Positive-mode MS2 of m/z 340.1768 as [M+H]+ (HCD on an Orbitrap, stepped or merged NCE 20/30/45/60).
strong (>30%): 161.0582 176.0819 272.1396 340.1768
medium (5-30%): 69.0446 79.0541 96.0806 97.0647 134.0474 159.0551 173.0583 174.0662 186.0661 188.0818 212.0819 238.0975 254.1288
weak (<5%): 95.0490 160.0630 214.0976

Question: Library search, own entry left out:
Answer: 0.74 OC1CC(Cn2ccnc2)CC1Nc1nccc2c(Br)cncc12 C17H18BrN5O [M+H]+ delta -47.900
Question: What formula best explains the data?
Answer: C18H21N5O2
Question: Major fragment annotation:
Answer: 272.1396 C15H18N3O2+, 254.1288 C15H16N3O+, 188.0818 C10H10N3O+, 176.0819 C9H10N3O+, 161.0582 C8H7N3O+
Question: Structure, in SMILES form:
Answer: c1nccn1CC1CC(O)C(Nc2ncnc3c(OC)cccc23)C1
